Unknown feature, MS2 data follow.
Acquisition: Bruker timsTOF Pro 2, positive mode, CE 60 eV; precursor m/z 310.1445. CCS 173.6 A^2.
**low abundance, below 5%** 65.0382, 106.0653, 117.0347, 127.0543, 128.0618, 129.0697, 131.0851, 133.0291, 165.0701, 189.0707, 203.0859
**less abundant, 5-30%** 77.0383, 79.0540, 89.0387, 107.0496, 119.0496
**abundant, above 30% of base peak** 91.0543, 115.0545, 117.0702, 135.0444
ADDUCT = [M+H]+
FRAGMENTS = 135.0444 C8H7O2+; 117.0702 C9H9+; 115.0545 C9H7+; 107.0496 C7H7O+; 91.0543 C7H7+; 89.0387 C7H5+; 79.0540 C6H7+; 77.0383 C6H5+
FORMULA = C19H19NO3
GROUPS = carboxylic acid, amide, benzene ring
SMILES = O=C(CC1CCc2ccccc21)NCc1cccc(C(=O)O)c1
